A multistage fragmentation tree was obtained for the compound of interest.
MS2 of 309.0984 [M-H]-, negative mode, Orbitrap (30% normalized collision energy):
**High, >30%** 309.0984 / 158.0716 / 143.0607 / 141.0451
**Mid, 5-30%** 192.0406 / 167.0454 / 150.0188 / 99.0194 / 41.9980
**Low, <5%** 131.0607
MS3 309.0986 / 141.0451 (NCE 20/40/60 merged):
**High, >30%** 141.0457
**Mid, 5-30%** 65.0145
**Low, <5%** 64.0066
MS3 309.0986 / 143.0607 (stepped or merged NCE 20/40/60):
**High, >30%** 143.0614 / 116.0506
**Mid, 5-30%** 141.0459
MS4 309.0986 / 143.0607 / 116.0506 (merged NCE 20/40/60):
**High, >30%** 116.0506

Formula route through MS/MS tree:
C16H13N4O3-, minus C7H8N2O3 gives C9H5N2-
C16H13N4O3-, minus C7H6N2O3 gives C9H7N2-, minus CHN gives C8H6N-
1. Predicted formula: C16H14N4O3
2. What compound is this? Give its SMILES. O=C(CNC(=O)c1ccco1)NN=Cc1c[nH]c2ccccc12
